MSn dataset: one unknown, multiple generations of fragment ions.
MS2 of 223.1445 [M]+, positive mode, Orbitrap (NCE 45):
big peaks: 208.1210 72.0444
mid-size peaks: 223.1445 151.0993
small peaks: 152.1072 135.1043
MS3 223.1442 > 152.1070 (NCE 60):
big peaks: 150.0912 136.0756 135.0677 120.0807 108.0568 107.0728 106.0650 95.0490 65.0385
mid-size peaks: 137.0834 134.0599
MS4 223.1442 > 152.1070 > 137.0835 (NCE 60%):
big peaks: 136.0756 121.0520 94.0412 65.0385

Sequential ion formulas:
C12H19N2O2+ -(C3H5NO)-> C9H14NO+ -(CH3)-> C8H11NO+
Deduce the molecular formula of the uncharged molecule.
C12H19N2O2+
Best-matching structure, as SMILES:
CN(C)C(=O)Oc1cccc([N+](C)(C)C)c1
Name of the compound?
Neostigmine
